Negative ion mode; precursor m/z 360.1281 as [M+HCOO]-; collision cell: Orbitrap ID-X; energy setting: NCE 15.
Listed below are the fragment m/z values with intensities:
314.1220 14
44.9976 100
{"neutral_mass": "315.1293", "candidate_formulas": "C12H20F3NO5 (+1.7 ppm), C18H21NO2S (+1.9 ppm), C13H16F3N5O (-2.5 ppm), C8H19F2N7O2S (+3.2 ppm); 17 CHNOPSFCl formulas within 5 ppm", "formula": "C18H21NO2S", "precursor_ion": "C19H22NO4S-", "fragments": "314.1220 C18H20NO2S-", "neutral_losses": "CH2O2 (formic acid from the adduct) to 314.1220", "name": "N-[(4-hydroxy-4,5,6,7-tetrahydro-1-benzothiophen-4-yl)methyl]-2-(3-methylphenyl)acetamide", "smiles": "Cc1cccc(CC(=O)NCC2(O)CCCc3sccc32)c1"}
